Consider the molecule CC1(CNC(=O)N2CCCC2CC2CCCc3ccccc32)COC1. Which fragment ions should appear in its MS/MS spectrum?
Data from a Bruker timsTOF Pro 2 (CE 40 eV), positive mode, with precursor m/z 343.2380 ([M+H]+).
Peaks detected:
major [over 30%]: m/z 98.0605,131.0862,343.2388
moderate [5 to 30%]: m/z 70.0661,117.0705,143.0860,157.1007,242.1547
CCS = 180.2
